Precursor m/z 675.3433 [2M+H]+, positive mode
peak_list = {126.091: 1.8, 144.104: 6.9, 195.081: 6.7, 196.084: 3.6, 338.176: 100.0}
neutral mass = 337.1678
formula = C21H23NO3
fragments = 338.176 C21H24NO3+, 195.081 C14H11O+, 144.104 C7H14NO2+
name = rac-2-[(3R,4R)-4-methyl-1-[2-(naphthalen-2-yl)cyclopropanecarbonyl]pyrrolidin-3-yl]acetic acid
smiles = CC1CN(C(=O)C2CC2c2ccc3ccccc3c2)CC1CC(=O)O
instrument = Bruker timsTOF Pro 2
collision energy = 40 eV
ccs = 256.8
